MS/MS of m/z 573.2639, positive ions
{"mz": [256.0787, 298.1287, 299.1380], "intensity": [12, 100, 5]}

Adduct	[2M+Na]+
Neutral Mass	275.1382
Formula	C13H17N5O2
Instrument	Bruker timsTOF Pro 2
Collision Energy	40 eV
Ccs	238.2
